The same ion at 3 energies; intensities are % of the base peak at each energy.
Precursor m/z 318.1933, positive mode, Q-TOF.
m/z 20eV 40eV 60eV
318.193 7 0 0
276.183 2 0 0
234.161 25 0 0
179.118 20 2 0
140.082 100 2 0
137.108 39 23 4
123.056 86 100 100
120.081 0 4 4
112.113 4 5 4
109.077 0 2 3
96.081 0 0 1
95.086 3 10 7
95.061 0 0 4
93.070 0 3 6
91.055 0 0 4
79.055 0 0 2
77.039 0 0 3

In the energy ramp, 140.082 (C6H10N3O+) starts as the base peak and 123.056 (C6H7N2O+) ends as it.
{"adduct": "[M+H]+", "formula": "C16H23N5O2", "smiles": "c1(C(=O)NC2(c3noc(C)n3)CCCCCC2)n[nH]c(C)c1C"}
